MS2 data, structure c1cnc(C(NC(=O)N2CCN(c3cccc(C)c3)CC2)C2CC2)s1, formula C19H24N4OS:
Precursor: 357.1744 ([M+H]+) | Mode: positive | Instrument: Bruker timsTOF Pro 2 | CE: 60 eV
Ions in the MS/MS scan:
177.1394;87 <C11H17N2+>
138.0379;911 <C7H8NS+>
136.0223;789 <C7H6NS+>
134.0973;476 <C9H12N+>
132.0821;91 <C9H10N+>
123.0143;999 <C6H5NS+>
119.0738;178 <C8H9N+>
118.0659;85 <C8H8N+>
105.0576;99 <C7H7N+>
99.0139;64 <C4H5NS+>
98.0064;218 <C4H4NS+>
91.0546;55 <C7H7+>
Collision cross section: 193.0
